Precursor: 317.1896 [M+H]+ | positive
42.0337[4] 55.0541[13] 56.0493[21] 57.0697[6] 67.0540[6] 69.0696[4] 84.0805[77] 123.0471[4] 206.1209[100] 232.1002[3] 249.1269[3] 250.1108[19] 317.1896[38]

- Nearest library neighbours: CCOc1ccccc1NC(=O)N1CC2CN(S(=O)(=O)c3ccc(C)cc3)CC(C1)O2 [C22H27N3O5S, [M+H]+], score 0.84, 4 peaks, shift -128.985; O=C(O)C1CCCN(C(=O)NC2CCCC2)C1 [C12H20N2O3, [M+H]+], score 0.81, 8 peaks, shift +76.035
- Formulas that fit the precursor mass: C13H22F2N6O (0.0 ppm), C15H28N2O3S (+0.8 ppm), C18H24F4 (+2.9 ppm); 10 CHNOPSFCl formulas within 5 ppm
- What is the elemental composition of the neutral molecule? C15H28N2O3S
- Structure, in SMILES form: CC(C)CS(=O)(=O)C1CCN(C(=O)NC2CCCC2)CC1
- Which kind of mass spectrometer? Orbitrap ID-X
- Energy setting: NCE 20/30/60 merged
